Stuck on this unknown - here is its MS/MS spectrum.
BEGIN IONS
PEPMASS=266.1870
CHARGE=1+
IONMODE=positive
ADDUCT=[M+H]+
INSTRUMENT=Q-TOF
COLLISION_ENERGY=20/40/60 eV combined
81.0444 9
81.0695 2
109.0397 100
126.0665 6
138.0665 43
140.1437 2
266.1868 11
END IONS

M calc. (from [M+H]+): 266.1870 - 1.0073 = 265.1797 Da
My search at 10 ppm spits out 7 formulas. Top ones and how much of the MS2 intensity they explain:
C7H23N9S 0.0 ppm, 1%
C14H23N3O2 +2.6 ppm, 100%
C12H28NO3P -3.6 ppm, 94%
C13H28ClNO2 -4.3 ppm, 89%
C9H24ClN7 +5.9 ppm, 90%
Unlike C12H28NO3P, C14H23N3O2 can explain m/z 81.0444, namely as C4H5N2+.
Fragment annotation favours C14H23N3O2, with a +2.6 ppm error and RDBE of 5.
Fragment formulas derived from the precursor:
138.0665 C6H8N3O+, loss of C8H16O
126.0665 C5H8N3O+, loss of C9H16O
109.0397 C5H5N2O+, loss of C9H19NO
81.0444 C4H5N2+, loss of C10H19NO2
Substructure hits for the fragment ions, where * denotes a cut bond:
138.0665 *CNC(=O)c1c[nH]c(C)n1
126.0665 *NC(=O)c1c[nH]c(C)n1
109.0397 *C(=O)c1c[nH]c(C)n1
81.0444 *c1c[nH]c(C)n1
Structure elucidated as C(=O)(NCC1CCOC1C(C)(C)C)c1c[nH]c(C)n1; its formula is C14H23N3O2.
